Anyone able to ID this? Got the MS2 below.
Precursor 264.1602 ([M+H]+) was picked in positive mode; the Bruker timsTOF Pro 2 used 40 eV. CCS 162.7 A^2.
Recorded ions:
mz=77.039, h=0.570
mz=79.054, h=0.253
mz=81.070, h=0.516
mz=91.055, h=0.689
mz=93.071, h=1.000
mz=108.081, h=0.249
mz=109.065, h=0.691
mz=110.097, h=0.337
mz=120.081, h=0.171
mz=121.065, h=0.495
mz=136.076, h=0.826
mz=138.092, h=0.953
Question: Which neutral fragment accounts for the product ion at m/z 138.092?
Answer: C7H10O2
Question: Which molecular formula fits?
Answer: C15H21NO3
Question: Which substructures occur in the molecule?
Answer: carboxylic acid, amide, piperidine
Question: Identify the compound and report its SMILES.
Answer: O=C(O)C1CC12CCN(C(=O)CC1C=CCC1)CC2
Question: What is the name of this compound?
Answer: 6-[2-(cyclopent-2-en-1-yl)acetyl]-6-azaspiro[2.5]octane-1-carboxylic acid
